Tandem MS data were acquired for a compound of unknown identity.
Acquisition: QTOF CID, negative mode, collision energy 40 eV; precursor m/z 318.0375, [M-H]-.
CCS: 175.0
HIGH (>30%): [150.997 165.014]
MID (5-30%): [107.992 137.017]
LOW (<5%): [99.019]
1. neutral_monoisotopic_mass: 319.0449
2. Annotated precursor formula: C14H12N3O2S2-
3. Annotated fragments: 165.014 C7H5N2OS-; 150.997 C6H3N2OS-; 137.017 C6H5N2S-
4. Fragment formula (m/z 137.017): C6H5N2S-
5. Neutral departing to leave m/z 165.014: C7H7NOS
6. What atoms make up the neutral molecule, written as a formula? C14H13N3O2S2
7. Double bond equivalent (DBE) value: 10
8. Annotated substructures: amide; thiophene; pyrimidine
9. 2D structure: O=C(Cn1cnc2ccsc2c1=O)NCCc1cccs1
